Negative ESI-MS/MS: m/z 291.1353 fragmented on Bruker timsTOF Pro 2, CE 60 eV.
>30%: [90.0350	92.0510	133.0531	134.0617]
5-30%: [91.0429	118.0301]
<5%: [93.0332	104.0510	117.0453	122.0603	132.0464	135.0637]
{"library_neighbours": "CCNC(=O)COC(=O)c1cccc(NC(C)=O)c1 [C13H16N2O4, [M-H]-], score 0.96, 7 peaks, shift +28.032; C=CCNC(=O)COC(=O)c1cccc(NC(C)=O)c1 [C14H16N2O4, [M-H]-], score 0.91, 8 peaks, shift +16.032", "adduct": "[M-H]-", "neutral_mass": "292.1423", "formula": "C15H20N2O4", "groups": "ester; amide; benzene ring", "smiles": "O(CC(=O)NC(C)(C)C)C(=O)c1cccc(NC(C)=O)c1"}
